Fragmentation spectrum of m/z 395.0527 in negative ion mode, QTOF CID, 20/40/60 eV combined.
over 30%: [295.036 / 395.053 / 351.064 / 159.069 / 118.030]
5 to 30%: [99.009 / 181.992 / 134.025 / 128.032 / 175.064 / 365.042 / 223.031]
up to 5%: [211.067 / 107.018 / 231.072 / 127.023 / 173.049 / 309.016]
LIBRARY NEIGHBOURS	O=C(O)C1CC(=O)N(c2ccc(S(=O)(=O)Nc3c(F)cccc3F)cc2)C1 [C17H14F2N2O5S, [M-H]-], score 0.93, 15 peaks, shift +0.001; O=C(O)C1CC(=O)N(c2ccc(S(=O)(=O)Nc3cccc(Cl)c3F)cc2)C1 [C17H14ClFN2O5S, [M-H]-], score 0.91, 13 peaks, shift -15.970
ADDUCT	[M-H]-
FORMULA	C17H14F2N2O5S
NEUTRAL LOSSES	CO2 (carbon dioxide) to 351.064
SMILES	O=C(O)C1CC(=O)N(c2ccc(S(=O)(=O)Nc3ccc(F)cc3F)cc2)C1
